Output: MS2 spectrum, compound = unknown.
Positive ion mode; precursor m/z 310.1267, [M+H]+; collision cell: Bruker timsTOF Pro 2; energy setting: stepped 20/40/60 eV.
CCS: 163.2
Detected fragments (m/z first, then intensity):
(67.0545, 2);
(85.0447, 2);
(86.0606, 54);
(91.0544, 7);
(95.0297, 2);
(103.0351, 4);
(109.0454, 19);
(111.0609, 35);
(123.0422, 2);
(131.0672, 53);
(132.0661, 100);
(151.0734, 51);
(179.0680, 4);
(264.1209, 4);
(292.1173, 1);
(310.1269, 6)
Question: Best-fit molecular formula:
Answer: C13H18F3NO4
Question: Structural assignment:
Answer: O=C(O)C1COCCN1C(=O)C1CCCC(C(F)(F)F)C1
Question: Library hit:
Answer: 4-[3-(trifluoromethyl)cyclohexanecarbonyl]morpholine-3-carboxylic acid
